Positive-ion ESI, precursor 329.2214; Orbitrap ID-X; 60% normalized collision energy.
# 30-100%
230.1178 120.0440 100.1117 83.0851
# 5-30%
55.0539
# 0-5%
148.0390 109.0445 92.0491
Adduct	[M+H]+
Formula	C20H28N2O2
Groups	amide, benzene ring, piperidine
Smiles	C1CCCCC1C(=O)Nc1ccccc1C(=O)N1CCC(C)CC1
